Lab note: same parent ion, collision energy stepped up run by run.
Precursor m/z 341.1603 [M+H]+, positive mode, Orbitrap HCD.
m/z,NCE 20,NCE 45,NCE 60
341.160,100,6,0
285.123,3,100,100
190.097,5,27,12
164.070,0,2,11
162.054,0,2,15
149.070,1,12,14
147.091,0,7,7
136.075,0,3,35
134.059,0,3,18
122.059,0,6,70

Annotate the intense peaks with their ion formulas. 190.097 C10H12N3O+; 164.070 C9H10NO2+; 162.054 C9H8NO2+; 149.070 C8H9N2O+; 136.075 C8H10NO+; 134.059 C8H8NO+; 122.059 C7H8NO+. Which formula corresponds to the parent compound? C18H20N4O3. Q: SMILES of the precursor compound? COc1ccc(NC(=O)Cn2c(C)cc(-c3nnc(C)o3)c2C)cc1.
